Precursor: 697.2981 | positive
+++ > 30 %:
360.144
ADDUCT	[2M+Na]+
FORMULA	C18H19N5O2
INSTRUMENT	Bruker timsTOF Pro 2
COLLISION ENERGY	20/40/60 eV combined
CCS	261.0
